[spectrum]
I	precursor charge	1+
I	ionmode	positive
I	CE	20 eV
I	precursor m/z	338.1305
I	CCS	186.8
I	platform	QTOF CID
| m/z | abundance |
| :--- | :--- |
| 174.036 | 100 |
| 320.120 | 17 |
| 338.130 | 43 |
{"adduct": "[M+H]+", "formula": "C19H16FN3O2", "precursor_ion": "C19H17FN3O2+", "fragments": "320.120 C19H15FN3O+, 174.036 C10H5FNO+", "groups": "amide, benzene ring, pyridine, aryl fluoride", "name": "6-fluoro-N-[4-(N-methylacetamido)phenyl]quinoline-8-carboxamide", "smiles": "CC(=O)N(C)c1ccc(NC(=O)c2cc(F)cc3cccnc23)cc1"}
